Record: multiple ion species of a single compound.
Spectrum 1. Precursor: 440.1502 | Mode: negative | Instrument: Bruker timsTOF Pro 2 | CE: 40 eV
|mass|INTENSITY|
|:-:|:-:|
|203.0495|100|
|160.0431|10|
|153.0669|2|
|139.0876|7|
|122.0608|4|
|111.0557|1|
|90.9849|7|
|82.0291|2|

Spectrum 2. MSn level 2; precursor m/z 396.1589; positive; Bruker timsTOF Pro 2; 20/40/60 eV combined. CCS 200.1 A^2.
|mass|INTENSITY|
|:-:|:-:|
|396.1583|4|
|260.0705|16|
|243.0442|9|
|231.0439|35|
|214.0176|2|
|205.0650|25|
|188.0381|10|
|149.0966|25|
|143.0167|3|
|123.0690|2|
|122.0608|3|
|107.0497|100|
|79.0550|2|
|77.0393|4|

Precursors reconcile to 395.1520 from 440.1502 as [M+HCOO]-; 395.1516 from 396.1589 as [M+H]+.
{"formula": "C18H25N3O5S", "fragments": "from the [M+H]+ precursor, 188.0381 C7H10NO3S+; 149.0966 C10H13O+; 122.0608 C7H8NO+; 107.0497 C7H7O+; 77.0393 C6H5+", "smiles": "CC(C)Oc1ccc(CNC(=O)N2CC3(C2)C(C(N)=O)CCS3(=O)=O)cc1", "name": "5,5-dioxo-N2-{[4-(propan-2-yloxy)phenyl]methyl}-5lambda6-thia-2-azaspiro[3.4]octane-2,8-dicarboxamide"}
